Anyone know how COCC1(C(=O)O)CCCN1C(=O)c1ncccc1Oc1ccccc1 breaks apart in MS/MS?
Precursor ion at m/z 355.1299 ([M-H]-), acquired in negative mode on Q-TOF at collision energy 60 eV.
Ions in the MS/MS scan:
93.0347 ... 100%, 196.0391 ... 58%, 168.0457 ... 31%, 92.0506 ... 23%, 82.0662 ... 20%, 80.0504 ... 17%, 107.0373 ... 16%
